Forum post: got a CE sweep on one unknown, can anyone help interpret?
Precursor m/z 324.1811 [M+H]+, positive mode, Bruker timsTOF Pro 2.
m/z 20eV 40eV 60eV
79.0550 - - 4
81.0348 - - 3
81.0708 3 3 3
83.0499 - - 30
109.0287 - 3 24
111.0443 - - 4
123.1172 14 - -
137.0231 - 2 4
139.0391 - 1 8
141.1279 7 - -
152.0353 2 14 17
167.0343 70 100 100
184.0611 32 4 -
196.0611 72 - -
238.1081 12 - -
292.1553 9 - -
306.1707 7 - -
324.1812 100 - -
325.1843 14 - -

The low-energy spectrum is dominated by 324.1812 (C17H26NO5+), the high-energy spectrum by 167.0343 (C8H7O4+).
1. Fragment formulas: 238.1081 C12H16NO4+, 196.0611 C9H10NO4+, 184.0611 C8H10NO4+, 167.0343 C8H7O4+, 152.0353 C7H6NO3+, 123.1172 C9H15+, 109.0287 C6H5O2+, 83.0499 C5H7O+
2. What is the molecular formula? C17H25NO5
3. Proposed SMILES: COC(=O)c1oc(C(=O)NCC(C)(C)C2CCOCC2)cc1C
